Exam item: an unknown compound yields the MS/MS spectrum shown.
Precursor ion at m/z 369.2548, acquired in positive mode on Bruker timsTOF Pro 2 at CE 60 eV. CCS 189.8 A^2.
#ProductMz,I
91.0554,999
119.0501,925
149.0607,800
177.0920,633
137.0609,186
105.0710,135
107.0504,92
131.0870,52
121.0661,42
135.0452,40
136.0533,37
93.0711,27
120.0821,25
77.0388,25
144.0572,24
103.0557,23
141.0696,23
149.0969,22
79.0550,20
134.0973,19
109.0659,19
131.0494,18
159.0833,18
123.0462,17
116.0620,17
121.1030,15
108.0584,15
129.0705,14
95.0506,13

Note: [M+H]+ assumed; M = 369.2548 - 1.0073 = 368.2475 Da.
Taking C23H32N2O2 from the 32 candidates at 10 ppm (+3.1 ppm error, RDBE 9).
Here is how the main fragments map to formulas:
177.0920 C11H13O2+, loss of C12H20N2
149.0607 C9H9O2+, loss of C14H24N2
137.0609 C8H9O2+, loss of C15H24N2
131.0870 C10H11+, loss of C13H22N2O2
121.0661 C8H9O+, loss of C15H24N2O
119.0501 C8H7O+, loss of C15H26N2O
107.0504 C7H7O+, loss of C16H26N2O
105.0710 C8H9+, loss of C15H24N2O2
91.0554 C7H7+, loss of C16H26N2O2; benzyl/tropylium
Substructure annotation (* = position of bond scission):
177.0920 *C(C)c1ccc2c(c1)OCCCO2
149.0607 *c1ccc2c(c1)OCCCO2
105.0710 *Cc1ccccc1C*
Answer: C23H32N2O2, CC(C)N(C)Cc1ccccc1CNC(C)c1ccc2c(c1)OCCCO2
